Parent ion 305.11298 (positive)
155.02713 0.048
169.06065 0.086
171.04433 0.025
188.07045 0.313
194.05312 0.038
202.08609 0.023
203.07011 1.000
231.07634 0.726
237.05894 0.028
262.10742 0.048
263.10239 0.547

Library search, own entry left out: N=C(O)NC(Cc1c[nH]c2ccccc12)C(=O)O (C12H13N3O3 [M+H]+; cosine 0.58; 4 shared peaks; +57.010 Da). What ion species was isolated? [M+H]+. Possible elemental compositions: C15H16N2O5 (-0.7 ppm), C11H20F3O4P (+1.9 ppm), C10H16F4N2O4 (+3.6 ppm), C16H20N2S2 (-3.6 ppm); 21 CHNOPSFCl formulas within 5 ppm. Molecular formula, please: C15H16N2O5. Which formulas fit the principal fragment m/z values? 263.10239 C13H15N2O4+, 262.10742 C14H16NO4+, 231.07634 C12H11N2O3+, 203.07011 C12H11O3+, 188.07045 C11H10NO2+, 169.06065 C7H9N2O3+. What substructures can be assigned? ester, amide, imide, methoxy, urea, benzene ring. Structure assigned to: (Chimeric precursor selection). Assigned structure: COC(=O)C1C2c3ccccc3OC1(C)NC(=O)N2C(C)=O. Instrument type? Orbitrap ID-X. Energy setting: NCE 20%.
